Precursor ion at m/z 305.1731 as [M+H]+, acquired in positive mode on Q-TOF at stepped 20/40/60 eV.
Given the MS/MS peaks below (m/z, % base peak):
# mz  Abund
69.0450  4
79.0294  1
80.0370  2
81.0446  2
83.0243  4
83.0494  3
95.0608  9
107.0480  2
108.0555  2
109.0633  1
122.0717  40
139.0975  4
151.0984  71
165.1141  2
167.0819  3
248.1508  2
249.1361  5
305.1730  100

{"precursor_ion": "C14H21N6O2+", "formula": "C14H20N6O2", "rdbe": "8", "name": "N2,N2-dimethyl-N4-{[(2S,3S)-2-(3-methyl-1,2,4-oxadiazol-5-yl)oxolan-3-yl]methyl}pyrimidine-2,4-diamine", "smiles": "Cc1noc(C2OCCC2CNc2ccnc(N(C)C)n2)n1"}
